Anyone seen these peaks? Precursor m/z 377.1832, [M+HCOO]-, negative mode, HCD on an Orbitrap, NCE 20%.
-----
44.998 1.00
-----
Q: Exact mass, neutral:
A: 332.1848
Q: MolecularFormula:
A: C17H24N4O3
Q: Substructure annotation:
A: amide, morpholine, pyrazole
Q: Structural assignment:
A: CC(=O)NCC1CCn2ncc(C(=O)N3CCOCC34CC4)c2C1
